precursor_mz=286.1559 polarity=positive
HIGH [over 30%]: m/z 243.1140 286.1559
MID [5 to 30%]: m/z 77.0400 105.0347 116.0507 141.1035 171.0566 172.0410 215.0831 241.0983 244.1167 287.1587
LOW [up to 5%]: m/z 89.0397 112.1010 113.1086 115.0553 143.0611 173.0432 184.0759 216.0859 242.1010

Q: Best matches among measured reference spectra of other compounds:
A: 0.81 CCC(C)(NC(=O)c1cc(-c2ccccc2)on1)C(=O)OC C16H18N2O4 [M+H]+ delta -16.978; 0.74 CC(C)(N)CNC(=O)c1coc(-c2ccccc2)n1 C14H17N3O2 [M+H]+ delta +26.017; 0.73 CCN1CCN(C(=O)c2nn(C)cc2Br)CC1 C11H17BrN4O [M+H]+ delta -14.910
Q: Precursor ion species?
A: [M+H]+
Q: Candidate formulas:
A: C16H19N3O2 (+3.1 ppm), C11H20ClN7 (+6.1 ppm), C11H25FNO4P (-6.7 ppm), C11H17F2N7 (-9.6 ppm); 20 CHNOPSFCl formulas within 10 ppm
Q: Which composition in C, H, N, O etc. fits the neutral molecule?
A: C16H19N3O2
Q: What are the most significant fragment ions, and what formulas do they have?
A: 243.1140 C14H15N2O2+; 215.0831 C12H11N2O2+; 172.0410 C10H6NO2+
Q: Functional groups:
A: amide; tertiary amine; benzene ring; piperazine
Q: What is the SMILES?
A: CCN1CCN(C(=O)c2cc(-c3ccccc3)on2)CC1
Q: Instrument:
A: Bruker timsTOF Pro 2
Q: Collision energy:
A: 20/40/60 eV combined
Q: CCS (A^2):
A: 174.7
